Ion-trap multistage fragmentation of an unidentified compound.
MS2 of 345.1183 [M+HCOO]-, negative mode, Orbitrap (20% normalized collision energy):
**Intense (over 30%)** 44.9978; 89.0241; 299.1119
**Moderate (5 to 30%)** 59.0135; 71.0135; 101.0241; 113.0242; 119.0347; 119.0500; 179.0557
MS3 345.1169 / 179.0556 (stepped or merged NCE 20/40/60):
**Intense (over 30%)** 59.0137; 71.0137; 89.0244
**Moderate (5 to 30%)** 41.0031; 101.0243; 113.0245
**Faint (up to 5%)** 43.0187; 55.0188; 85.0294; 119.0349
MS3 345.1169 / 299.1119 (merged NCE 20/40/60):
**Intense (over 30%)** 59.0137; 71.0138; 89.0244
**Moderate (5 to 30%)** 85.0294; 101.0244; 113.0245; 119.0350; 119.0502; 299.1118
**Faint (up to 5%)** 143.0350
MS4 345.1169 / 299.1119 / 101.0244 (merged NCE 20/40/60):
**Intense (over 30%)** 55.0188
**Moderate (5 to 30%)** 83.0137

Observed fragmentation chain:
C15H21O9-, minus C9H10O3 gives C6H11O6-
C15H21O9-, minus CH2O2 gives C14H19O7-, minus C10H14O4 gives C4H5O3-
formula: C14H20O7
np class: Shikimates and Phenylpropanoids > Phenylethanoids (C6-C2) > Phenylethanoids
smiles: OCC1OC(OCCc2ccc(O)cc2)C(O)C(O)C1O
name: Salidroside
